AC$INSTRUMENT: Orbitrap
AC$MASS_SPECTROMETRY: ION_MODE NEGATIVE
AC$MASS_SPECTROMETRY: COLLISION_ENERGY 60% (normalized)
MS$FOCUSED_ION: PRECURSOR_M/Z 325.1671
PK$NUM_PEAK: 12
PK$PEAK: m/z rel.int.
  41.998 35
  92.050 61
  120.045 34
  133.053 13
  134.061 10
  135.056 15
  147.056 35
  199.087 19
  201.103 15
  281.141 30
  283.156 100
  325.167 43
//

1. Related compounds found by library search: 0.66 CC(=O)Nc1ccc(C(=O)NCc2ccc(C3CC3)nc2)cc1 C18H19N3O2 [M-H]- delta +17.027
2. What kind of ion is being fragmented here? [M-H]-
3. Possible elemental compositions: C9H24FN8O2P (0.0 ppm), C18H22N4O2 (+0.3 ppm), C14H27FO7 (+0.9 ppm), C16H27N2O3P (-4.8 ppm); 16 CHNOPSFCl formulas within 5 ppm
4. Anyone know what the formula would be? C18H22N4O2
5. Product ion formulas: 283.156 C16H19N4O-, 281.141 C16H17N4O-, 201.103 C12H13N2O-, 199.087 C12H11N2O-, 147.056 C8H7N2O-, 120.045 C7H6NO-, 92.050 C6H6N-, 41.998 CNO-
6. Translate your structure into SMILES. CC(=O)Nc1ccc(C(=O)N2CCCC(c3cnn(C)c3)C2)cc1
